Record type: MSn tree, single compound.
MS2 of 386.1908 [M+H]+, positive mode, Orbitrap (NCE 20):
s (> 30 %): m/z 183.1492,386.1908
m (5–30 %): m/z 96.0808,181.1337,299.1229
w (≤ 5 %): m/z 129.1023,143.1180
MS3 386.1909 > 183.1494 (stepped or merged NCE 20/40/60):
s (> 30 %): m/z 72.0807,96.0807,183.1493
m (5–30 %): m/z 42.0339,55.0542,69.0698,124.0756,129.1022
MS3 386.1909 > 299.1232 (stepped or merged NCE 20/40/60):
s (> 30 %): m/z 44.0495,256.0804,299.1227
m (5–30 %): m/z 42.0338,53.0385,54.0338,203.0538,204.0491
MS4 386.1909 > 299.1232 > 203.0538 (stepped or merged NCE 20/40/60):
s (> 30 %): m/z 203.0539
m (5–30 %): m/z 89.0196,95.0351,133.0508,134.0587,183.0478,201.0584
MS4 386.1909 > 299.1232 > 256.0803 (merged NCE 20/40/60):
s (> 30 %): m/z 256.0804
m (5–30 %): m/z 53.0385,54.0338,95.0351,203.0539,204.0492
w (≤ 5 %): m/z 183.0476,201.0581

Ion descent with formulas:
C16H23F3N7O+ -(C6H4F3N5)-> C10H19N2O+
C16H23F3N7O+ -(C4H9NO)-> C12H14F3N6+ -(C2H5N)-> C10H9F3N5+
Write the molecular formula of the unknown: C16H22F3N7O. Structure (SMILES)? CCCNC(=O)CN1CCC(Nc2cc(C(F)(F)F)nc3ncnn23)CC1.
